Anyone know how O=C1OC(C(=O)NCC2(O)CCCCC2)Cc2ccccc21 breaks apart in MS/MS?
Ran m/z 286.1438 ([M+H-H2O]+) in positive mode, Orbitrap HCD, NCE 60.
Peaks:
55.0540	21
65.0383	3
67.0539	66
91.0538	24
93.0695	12
95.0486	2
95.0851	73
103.0538	8
107.0488	3
109.0644	9
119.0488	100
131.0487	20
133.0280	5
147.0437	16
